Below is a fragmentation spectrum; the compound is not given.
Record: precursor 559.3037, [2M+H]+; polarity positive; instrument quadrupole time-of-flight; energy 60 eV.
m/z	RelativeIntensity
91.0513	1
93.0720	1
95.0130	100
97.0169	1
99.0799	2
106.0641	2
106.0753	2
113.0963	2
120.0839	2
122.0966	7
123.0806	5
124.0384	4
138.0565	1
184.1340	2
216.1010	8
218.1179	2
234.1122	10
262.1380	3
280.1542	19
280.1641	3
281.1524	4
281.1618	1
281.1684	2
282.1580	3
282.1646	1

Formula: C15H21NO4
Smiles: CCOC1CC(O)C12CCN(C(=O)c1ccoc1)CC2
